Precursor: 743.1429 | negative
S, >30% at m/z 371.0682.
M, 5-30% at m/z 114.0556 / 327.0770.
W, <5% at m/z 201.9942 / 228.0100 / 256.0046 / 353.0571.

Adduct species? [2M-H]-. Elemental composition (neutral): C16H15F3N2O3S. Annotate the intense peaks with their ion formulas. 371.0682 C16H14F3N2O3S-, 201.9942 C8H3F3NS-, 114.0556 C5H8NO2-. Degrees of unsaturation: 9. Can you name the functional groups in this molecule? carboxylic acid, amide, benzene ring, pyrrolidine, thiazole, trifluoromethyl. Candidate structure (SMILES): n1c(CCC(=O)N2CCCC2C(=O)O)sc2ccc(C(F)(F)F)cc12. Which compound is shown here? (2R)-1-{3-[5-(trifluoromethyl)-1,3-benzothiazol-2-yl]propanoyl}pyrrolidine-2-carboxylic acid. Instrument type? Bruker timsTOF Pro 2. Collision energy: stepped 20/40/60 eV. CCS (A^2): 247.8.
